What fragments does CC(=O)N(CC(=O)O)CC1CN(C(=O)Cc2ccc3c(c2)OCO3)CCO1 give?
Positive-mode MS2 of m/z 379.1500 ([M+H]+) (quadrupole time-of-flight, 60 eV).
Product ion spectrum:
175.1086  2.8 <C7H15N2O3+>, 135.0448  100.0 <C8H7O2+>, 105.0345  5.2 <C7H5O+>, 100.0761  9.5 <C5H10NO+>, 88.0762  3.0 <C4H10NO+>,
88.0397  2.1 <C3H6NO2+>, 86.0599  4.6 <C4H8NO+>, 82.0659  2.1 <C5H8N+>, 79.0541  3.5 <C6H7+>, 77.0389  9.8 <C6H5+>,
74.0604  5.5 <C3H8NO+>, 68.0496  2.1 <C4H6N+>
